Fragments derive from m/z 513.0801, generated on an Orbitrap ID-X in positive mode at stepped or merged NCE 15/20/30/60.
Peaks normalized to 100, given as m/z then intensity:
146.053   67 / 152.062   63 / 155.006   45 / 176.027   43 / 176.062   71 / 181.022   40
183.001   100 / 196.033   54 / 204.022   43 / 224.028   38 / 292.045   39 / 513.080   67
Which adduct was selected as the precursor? [M+H]+
Which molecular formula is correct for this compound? C24H16Cl2F2N6O
Structure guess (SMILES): CC1=C(C(=O)Nc2cc3cn[nH]c3cc2F)C(c2ccc(Cl)cc2F)N=C(c2ccnc(Cl)c2)N1
